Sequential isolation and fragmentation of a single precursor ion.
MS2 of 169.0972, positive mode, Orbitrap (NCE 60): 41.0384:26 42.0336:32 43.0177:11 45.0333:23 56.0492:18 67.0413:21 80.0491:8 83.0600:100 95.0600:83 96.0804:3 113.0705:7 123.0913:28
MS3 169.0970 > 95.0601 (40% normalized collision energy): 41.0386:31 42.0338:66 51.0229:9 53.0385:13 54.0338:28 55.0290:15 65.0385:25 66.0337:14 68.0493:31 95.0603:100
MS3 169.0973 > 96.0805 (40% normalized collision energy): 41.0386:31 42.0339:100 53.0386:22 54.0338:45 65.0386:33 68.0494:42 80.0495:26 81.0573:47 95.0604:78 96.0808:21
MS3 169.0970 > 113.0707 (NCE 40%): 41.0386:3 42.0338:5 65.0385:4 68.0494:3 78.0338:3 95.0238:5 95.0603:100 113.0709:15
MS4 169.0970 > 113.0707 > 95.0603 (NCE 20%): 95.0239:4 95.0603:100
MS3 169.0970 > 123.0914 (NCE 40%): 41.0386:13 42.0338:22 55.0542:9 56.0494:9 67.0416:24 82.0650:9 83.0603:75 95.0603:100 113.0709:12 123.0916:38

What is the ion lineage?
C8H13N2O2+ -(C3H6O2)-> C5H7N2+
C8H13N2O2+ -(C3H4O)-> C5H9N2O+ -(H2O)-> C5H7N2+
C8H13N2O2+ -(CH2O2)-> C7H11N2+
Adduct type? [M+H]+
What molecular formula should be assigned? C8H12N2O2
Structural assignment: CCC(C(=O)O)n1ccc(C)n1
Name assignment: 2-(3-methyl-1H-pyrazol-1-yl)butanoic acid
